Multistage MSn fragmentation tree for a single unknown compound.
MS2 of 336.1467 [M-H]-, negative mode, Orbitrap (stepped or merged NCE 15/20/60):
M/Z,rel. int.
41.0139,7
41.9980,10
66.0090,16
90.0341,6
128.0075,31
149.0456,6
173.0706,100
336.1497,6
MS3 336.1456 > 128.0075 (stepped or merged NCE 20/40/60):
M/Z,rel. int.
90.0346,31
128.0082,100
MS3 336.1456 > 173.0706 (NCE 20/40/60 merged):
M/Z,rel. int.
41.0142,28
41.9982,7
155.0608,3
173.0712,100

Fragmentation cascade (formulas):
C18H18N5O2- -(C10H11O2)-> C8H7N5-
Formula	C18H19N5O2
Smiles	c1(C)ccc(C(=O)N2CC(Oc3cc(C)nc4ncnn34)C2)c(C)c1
